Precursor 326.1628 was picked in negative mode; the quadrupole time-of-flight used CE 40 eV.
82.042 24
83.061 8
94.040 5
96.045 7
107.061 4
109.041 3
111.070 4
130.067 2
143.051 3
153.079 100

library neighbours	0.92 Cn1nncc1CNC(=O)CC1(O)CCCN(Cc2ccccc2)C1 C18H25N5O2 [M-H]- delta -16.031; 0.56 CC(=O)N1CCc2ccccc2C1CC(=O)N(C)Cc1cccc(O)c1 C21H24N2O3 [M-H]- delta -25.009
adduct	[M-H]-
candidate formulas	C14H30FNO2S2 (-0.4 ppm), C17H21N5O2 (+1.7 ppm), C9H25N7O4S (+3.7 ppm), C12H19F2N9 (-9.4 ppm); 30 CHNOPSFCl formulas within 10 ppm
formula	C17H21N5O2
precursor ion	C17H20N5O2-
fragments	153.079 C6H9N4O-; 96.045 C5H6NO-; 94.040 C4H4N3-; 83.061 C4H7N2-; 82.042 C3H4N3-
smiles	CC(=O)N1CCc2ccccc2C1CC(=O)NCc1cnnn1C
name	2-(2-acetyl-1,2,3,4-tetrahydroisoquinolin-1-yl)-N-[(1-methyl-1H-1,2,3-triazol-5-yl)methyl]acetamide
